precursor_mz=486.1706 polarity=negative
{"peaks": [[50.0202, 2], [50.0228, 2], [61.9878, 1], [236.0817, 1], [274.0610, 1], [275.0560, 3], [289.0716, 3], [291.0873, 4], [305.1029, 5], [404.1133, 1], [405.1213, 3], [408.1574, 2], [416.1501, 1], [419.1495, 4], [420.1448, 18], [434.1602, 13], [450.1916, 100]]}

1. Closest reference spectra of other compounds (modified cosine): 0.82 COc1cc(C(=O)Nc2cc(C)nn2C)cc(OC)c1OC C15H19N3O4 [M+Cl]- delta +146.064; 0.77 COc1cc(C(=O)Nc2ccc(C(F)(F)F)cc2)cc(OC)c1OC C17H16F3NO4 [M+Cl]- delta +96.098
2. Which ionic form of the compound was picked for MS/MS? [M+Cl]-
3. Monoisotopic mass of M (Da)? 451.2008
4. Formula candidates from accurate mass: C18H33F4NO5S (-0.8 ppm), C27H25N5O2 (+0.8 ppm), C24H29ClF3N3 (+2.2 ppm), C16H28ClF2N9O2 (-2.3 ppm), C18H32Cl2FN7O (-3.9 ppm); 77 CHNOPSFCl formulas within 5 ppm
5. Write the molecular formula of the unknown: C27H25N5O2
6. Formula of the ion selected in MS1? C27H25ClN5O2-
7. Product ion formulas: 450.1916 C27H24N5O2-; 434.1602 C26H20N5O2-; 420.1448 C25H18N5O2-; 419.1495 C26H19N4O2-; 305.1029 C17H13N4O2-; 291.0873 C16H11N4O2-
8. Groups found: amide, methoxy, aniline nitrogen, nitrile, benzene ring, pyrimidine
9. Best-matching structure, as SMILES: c1cc(C(=O)Nc2ccc(C)c(Nc3ncnc4cc(OC)ccc34)c2)cc(C(C)(C)C#N)c1
10. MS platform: Orbitrap ID-X, MSn scans merged into one pseudo-MS2
11. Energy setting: stepped or merged NCE 15/20/40/60
